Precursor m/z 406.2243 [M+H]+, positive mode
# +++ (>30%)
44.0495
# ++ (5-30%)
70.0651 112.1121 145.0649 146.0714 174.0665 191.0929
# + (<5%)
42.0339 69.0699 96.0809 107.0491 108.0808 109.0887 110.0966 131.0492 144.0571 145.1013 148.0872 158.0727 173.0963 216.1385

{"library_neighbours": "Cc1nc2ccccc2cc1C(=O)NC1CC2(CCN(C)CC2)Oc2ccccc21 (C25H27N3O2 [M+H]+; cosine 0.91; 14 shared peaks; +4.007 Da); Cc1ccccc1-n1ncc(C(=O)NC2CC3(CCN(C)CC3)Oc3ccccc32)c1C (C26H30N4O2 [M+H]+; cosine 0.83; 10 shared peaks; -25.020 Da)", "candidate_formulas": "C15H29ClFN9O (+0.6 ppm), C17H33Cl2N7 (-1.1 ppm), C23H27N5O2 (+1.4 ppm), C21H32N3O3P (-2.7 ppm); 34 CHNOPSFCl formulas within 5 ppm", "formula": "C23H27N5O2", "groups": "amide, tertiary amine, benzene ring, pyridine, piperidine, pyrazole", "smiles": "N1(C)CCC2(CC1)CC(NC(=O)c1cc(C)nc3n[nH]c(C)c13)c1ccccc1O2", "instrument": "Orbitrap ID-X", "collision_energy": "NCE 60%"}
